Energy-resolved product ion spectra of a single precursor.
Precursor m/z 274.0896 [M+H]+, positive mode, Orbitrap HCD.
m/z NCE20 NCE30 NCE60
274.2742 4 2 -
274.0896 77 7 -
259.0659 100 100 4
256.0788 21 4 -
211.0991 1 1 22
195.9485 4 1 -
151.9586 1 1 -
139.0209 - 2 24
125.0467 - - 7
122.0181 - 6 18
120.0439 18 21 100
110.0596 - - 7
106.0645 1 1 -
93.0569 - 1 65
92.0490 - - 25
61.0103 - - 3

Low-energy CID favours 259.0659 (C14H13NO2S+), whereas high-energy CID favours 120.0439 (C7H6NO+).
Exercise: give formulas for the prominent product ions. 259.0659 C14H13NO2S+; 256.0788 C15H14NOS+; 211.0991 C14H13NO+; 139.0209 C7H7OS+; 122.0181 C7H6S+; 120.0439 C7H6NO+; 93.0569 C6H7N+; 92.0490 C6H6N+. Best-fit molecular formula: C15H15NO2S. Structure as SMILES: Cc1ccc(C(=O)Cc2ccc([S+](C)[O-])cc2)cn1.
